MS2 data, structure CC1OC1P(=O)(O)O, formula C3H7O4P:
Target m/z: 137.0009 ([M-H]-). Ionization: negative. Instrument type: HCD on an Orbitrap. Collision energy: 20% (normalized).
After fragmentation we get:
- 62.9639 | 1.00
- 78.9589 | 0.71
- 80.9746 | 0.28
- 137.0010 | 0.84
